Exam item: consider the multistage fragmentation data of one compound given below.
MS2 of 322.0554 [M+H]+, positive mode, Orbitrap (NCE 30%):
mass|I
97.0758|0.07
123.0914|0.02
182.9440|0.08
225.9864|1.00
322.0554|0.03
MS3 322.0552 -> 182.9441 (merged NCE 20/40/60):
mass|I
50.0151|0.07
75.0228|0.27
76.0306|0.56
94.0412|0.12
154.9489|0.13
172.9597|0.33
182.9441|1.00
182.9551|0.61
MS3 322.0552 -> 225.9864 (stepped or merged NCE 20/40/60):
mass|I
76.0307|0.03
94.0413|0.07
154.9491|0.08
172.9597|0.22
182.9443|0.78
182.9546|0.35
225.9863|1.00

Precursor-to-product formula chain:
C14H17BrN3O+ -(C7H13N3)-> C7H4BrO+
C14H17BrN3O+ -(C5H8N2)-> C9H9BrNO+
Question: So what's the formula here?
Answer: C14H16BrN3O
Question: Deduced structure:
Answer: Cc1cc(C)n(CCNC(=O)c2cccc(Br)c2)n1
